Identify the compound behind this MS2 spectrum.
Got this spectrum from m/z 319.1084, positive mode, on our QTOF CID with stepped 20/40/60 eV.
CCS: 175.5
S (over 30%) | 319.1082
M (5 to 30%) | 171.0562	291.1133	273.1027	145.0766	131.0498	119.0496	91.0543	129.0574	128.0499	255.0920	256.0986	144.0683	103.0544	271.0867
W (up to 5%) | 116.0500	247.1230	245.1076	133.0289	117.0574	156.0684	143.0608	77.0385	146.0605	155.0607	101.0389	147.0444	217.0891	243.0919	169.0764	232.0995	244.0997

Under [M+H]+, neutral M equals 319.1084 - 1.0073 = 318.1011 Da.
The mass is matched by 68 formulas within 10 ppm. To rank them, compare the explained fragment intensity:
C19H14N2O3 +2.1 ppm, 100%
C9H12F2N8O3 +3.4 ppm, 100%
C10H16FN6O3P +1.8 ppm, 99%
C13H15N6O2P +5.4 ppm, 91%
Parsimony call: C19H14N2O3 (+2.1 ppm, RDBE 14) beats C9H12F2N8O3, which covers the fragments equally but needs more heteroatom kinds.
Breaking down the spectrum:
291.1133 C18H15N2O2+, loss of carbon monoxide (CO)
273.1027 C18H13N2O+, loss of formic acid (or H2O + CO) (CH2O2)
171.0562 C10H7N2O+, loss of C9H8O2
145.0766 C9H9N2+, loss of C10H6O3
131.0498 C9H7O+, loss of C10H8N2O2
129.0574 C9H7N+, loss of C10H8NO3
128.0499 C9H6N+, loss of C10H9NO3
119.0496 C8H7O+, loss of C11H8N2O2
91.0543 C7H7+, loss of C12H8N2O3; benzyl/tropylium
Fragment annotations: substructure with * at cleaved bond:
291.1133 *OC(Cc1ccccc1*)C(=O)Nc1cccc2ncccc12
273.1027 *c1ccccc1CC(*)C(=O)Nc1cccc2ncccc12
171.0562 *C(=O)Nc1cccc2ncccc12
145.0766 *Nc1cccc2ncccc12
Answer: C19H14N2O3, C(=O)(Nc1cccc2ncccc12)C1Cc2ccccc2C(=O)O1
